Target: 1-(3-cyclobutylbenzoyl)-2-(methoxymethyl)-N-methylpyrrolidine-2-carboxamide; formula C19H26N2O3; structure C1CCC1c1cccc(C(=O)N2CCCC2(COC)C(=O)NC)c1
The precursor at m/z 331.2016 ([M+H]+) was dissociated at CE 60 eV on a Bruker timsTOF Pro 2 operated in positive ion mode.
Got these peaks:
[77.039, 20] [91.054, 13] [103.055, 100] [115.055, 4] [116.062, 8] [131.050, 71] [131.086, 8] [159.081, 39]
Collision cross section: 183.2
